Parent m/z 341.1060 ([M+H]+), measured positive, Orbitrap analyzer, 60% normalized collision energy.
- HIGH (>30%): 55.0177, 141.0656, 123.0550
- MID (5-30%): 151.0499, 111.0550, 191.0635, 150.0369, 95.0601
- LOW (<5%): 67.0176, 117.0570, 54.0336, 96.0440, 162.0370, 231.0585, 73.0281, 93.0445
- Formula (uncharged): C17H16N4O2S
- Formula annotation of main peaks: 191.0635 C10H11N2S+; 151.0499 C7H7N2O2+; 123.0550 C6H7N2O+; 117.0570 C8H7N+; 111.0550 C5H7N2O+; 95.0601 C5H7N2+
- Translate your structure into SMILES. Cc1nc(-c2ccccc2NC(=O)Cn2cnc(C)cc2=O)cs1
